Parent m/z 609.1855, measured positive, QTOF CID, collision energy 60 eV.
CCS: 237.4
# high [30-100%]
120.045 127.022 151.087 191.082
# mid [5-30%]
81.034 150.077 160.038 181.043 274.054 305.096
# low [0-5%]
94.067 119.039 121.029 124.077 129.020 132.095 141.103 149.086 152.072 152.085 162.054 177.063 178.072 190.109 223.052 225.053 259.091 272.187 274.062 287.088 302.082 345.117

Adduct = [2M+H]+
Formula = C15H16N2O3S
Smiles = CNC(=O)c1ccc(NC(=O)CSc2ccoc2C)cc1
